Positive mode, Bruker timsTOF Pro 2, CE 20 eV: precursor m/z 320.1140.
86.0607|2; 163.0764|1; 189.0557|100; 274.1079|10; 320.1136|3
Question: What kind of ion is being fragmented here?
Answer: [M+H]+
Question: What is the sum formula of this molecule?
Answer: C16H17NO6
Question: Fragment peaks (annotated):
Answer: 274.1079 C15H16NO4+, 189.0557 C11H9O3+
Question: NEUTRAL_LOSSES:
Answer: CH2O2 (formic acid (or H2O + CO)) to 274.1079
Question: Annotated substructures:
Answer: carboxylic acid, amide, methoxy, benzene ring, morpholine, furan
Question: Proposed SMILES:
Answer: C1CN(C(=O)c2oc3c(OC)cccc3c2C)C(C(=O)O)CO1
